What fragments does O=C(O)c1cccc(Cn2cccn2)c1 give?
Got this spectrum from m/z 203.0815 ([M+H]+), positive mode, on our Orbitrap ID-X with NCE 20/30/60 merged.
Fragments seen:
    (65.038; 4)
    (77.038; 6) <C6H5+>
    (79.054; 16) <C6H7+>
    (89.038; 6) <C7H5+>
    (91.054; 6) <C7H7+>
    (95.049; 17) <C6H7O+>
    (105.044; 4)
    (107.049; 11) <C7H7O+>
    (135.044; 100) <C8H7O2+>
    (203.081; 10) <C11H11N2O2+>
